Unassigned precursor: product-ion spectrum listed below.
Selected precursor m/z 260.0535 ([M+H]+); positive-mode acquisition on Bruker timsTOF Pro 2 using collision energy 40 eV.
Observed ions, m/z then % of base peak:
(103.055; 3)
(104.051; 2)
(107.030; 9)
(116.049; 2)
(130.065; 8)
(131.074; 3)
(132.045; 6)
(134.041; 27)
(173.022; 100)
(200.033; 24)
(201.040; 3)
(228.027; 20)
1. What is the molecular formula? C11H8F3NO3
2. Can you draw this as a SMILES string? COC(=O)c1cc2c(OC(F)(F)F)cccc2[nH]1
